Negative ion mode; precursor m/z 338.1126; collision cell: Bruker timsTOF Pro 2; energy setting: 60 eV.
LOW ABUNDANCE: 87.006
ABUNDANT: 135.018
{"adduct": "[M-H]-", "formula": "C16H16F3N3O2", "precursor_ion": "C16H15F3N3O2-", "fragments": "135.018 C4H2F3N2-", "smiles": "O=C(NC1CC(O)C1)c1ccc(Cn2ccc(C(F)(F)F)n2)cc1", "name": "N-[(1r,3r)-3-hydroxycyclobutyl]-4-{[3-(trifluoromethyl)-1H-pyrazol-1-yl]methyl}benzamide"}
